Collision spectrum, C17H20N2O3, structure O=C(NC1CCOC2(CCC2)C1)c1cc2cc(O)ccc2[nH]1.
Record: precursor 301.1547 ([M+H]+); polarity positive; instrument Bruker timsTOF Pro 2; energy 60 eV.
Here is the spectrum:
105.034, 100 [C7H5O+]
132.045, 76 [C8H6NO+]
160.040, 43 [C9H6NO2+]
79.055, 16 [C6H7+]
77.040, 16 [C6H5+]
134.061, 8 [C8H8NO+]
81.071, 8 [C6H9+]
91.056, 7 [C7H7+]
Ion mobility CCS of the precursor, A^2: 174.0
